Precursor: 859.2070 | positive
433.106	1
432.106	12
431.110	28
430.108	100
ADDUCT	[2M+H]+
FORMULA	C20H19N3O6S
INSTRUMENT	Bruker timsTOF Pro 2
COLLISION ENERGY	20 eV
CCS	267.1
